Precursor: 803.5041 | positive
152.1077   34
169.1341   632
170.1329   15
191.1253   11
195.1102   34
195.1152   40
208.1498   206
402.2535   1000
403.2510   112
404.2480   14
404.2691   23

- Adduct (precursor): [2M+H]+
- Molecule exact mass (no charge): 401.2479
- Molecular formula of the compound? C23H32FN3O2
- Assign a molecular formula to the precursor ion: C46H65F2N6O4+
- Canonical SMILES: O=C(NCC1(c2cccc(F)c2)CCCCC1)NC1CCN(C(=O)C2CC2)CC1
- Library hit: 1-(1-cyclopropanecarbonylpiperidin-4-yl)-3-{[1-(3-fluorophenyl)cyclohexyl]methyl}urea
- Instrument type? Bruker timsTOF Pro 2
- Energy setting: 40 eV
- CCS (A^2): 283.6
